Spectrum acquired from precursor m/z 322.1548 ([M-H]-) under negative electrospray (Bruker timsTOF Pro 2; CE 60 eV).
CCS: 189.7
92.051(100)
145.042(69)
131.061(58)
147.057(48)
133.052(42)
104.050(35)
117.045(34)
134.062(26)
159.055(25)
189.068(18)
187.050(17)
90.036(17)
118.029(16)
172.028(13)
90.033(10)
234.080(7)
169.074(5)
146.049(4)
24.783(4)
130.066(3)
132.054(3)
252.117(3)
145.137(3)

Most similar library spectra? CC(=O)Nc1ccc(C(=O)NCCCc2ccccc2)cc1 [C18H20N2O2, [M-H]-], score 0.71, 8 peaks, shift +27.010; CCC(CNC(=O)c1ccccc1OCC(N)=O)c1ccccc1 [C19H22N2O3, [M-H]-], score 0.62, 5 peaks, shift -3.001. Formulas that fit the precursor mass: C14H21F4N3O (0.0 ppm), C9H19F2N9O2 (-2.8 ppm), C19H21N3O2 (-4.0 ppm); 28 CHNOPSFCl formulas within 10 ppm. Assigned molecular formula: C19H21N3O2. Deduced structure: CC(=O)Nc1cccc(C(=O)NCC2(c3ccccn3)CCC2)c1.
